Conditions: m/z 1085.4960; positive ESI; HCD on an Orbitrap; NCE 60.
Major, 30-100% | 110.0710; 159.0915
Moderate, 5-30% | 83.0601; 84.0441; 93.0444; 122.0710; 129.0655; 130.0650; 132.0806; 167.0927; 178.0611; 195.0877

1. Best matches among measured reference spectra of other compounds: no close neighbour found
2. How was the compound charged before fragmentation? [M+H]+
3. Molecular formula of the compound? C51H68N14O11S
4. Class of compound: Carboxylic acids and derivatives
5. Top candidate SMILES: CSCCC(NC(=O)C(Cc1ccccc1)NC(=O)C(Cc1cnc[nH]1)NC(=O)CNC(=O)C(NC(=O)C(C)NC(=O)C(Cc1c[nH]c2ccccc12)NC(=O)C(CCC(N)=O)NC(=O)C1CCC(=O)N1)C(C)C)C(N)=O
6. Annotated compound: litorin
7. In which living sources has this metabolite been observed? Litoria aurea
